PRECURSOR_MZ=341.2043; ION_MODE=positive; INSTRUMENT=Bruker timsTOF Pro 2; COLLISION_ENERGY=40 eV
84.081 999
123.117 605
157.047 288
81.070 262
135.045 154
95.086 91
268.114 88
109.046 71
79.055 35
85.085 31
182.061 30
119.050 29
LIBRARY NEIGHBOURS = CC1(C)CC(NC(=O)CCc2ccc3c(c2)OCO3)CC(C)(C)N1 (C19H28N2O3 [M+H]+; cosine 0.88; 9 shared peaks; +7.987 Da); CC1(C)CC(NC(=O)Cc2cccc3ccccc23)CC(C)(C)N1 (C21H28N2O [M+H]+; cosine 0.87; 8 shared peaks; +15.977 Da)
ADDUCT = [M+H]+
CANDIDATE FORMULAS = C11H26F2N8S (+0.3 ppm), C18H26F2N2O2 (+2.3 ppm), C15H30F2N2O2S (-7.6 ppm), C16H34FO2PS (-9.1 ppm), C23H26F2 (-9.5 ppm); 32 CHNOPSFCl formulas within 10 ppm
FORMULA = C18H26F2N2O2
PRECURSOR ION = C18H27F2N2O2+
FRAGMENTS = 157.047 C8H7F2O+, 135.045 C8H7O2+, 123.117 C9H15+, 84.081 C5H10N+, 81.070 C6H9+
DIAGNOSTIC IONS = 84.081 = tetrahydropyridinium (piperidine type)
GROUPS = amide; secondary amine; benzene ring; piperidine
SMILES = CC1(C)CC(NC(=O)Cc2ccccc2OC(F)F)CC(C)(C)N1
